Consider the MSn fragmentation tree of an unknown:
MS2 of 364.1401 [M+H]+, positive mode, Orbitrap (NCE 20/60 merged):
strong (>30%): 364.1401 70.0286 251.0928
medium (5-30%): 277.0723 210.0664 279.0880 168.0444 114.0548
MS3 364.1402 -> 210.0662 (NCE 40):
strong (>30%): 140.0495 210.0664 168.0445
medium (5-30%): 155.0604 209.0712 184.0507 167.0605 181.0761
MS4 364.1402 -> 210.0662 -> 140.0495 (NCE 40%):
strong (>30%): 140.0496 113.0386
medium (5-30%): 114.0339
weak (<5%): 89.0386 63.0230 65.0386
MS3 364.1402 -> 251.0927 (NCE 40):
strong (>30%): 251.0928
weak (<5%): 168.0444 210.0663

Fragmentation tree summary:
C19H18N5O3+ -(C7H10N2O2)-> C12H8N3O+
C19H18N5O3+ -(C5H7NO2)-> C14H11N4O+
1. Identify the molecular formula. C19H17N5O3
2. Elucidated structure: Nc1nc2cc(-c3ccc4ncc(C(=O)N5CCOCC5)n4c3)ccc2o1
3. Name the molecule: Serabelisib
